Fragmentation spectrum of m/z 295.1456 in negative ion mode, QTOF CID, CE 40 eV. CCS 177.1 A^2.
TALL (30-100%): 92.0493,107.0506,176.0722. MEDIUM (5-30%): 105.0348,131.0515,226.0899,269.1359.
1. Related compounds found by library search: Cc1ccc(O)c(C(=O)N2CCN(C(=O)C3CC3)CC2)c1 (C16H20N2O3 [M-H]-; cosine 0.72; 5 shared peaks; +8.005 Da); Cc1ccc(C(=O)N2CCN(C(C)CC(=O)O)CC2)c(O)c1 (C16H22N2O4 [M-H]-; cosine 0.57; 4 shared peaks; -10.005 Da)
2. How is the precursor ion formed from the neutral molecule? [M-H]-
3. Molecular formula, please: C18H20N2O2
4. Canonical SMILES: Cc1ccc(O)c(C(=O)N2CCN(c3ccccc3)CC2)c1
5. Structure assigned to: 4-methyl-2-(4-phenylpiperazine-1-carbonyl)phenol
